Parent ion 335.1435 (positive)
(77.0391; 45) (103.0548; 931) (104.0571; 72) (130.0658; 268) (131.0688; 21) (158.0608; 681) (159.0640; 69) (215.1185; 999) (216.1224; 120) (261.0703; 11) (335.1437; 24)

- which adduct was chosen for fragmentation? [M+H]+
- Formula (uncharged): C17H22N2O3S
- Key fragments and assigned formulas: 215.1185 C13H15N2O+, 158.0608 C10H8NO+, 130.0658 C9H8N+
- Structure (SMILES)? C=CCN(Cc1coc(-c2ccccc2)n1)S(=O)(=O)C(C)(C)C
- Chemical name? 2-methyl-N-[(2-phenyl-1,3-oxazol-4-yl)methyl]-N-(prop-2-en-1-yl)propane-2-sulfonamide
- Which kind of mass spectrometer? Bruker timsTOF Pro 2
- Collision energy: 20/40/60 eV combined
